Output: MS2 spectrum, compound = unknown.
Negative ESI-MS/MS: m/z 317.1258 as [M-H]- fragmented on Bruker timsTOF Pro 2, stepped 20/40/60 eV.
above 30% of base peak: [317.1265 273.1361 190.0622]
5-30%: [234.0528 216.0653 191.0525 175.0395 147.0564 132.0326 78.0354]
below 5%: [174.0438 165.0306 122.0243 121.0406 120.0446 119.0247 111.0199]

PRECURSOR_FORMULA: C15H17N4O4-
Interpret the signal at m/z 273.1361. C14H17N4O2-
Elemental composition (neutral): C15H18N4O4
What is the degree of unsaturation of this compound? 9
What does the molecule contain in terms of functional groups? carboxylic acid; amide; pyridine
Structural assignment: CC(NC(=O)c1ccnc(C(=O)O)c1)c1nc(C(C)(C)C)no1
Molecule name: 4-{[1-(3-tert-butyl-1,2,4-oxadiazol-5-yl)ethyl]carbamoyl}pyridine-2-carboxylic acid
